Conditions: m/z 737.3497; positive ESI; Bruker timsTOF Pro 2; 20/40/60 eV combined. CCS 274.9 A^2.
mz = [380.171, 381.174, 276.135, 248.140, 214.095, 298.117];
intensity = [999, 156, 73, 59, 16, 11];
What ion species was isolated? [2M+Na]+
Molecular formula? C18H23N5O3
Give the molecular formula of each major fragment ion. 248.140 C13H18N3O2+
Detected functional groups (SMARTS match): amide, pyridine, morpholine
Annotated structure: CC1OCCN(C(=O)c2cc(N(C)C)ccn2)C1c1nc(C2CC2)no1
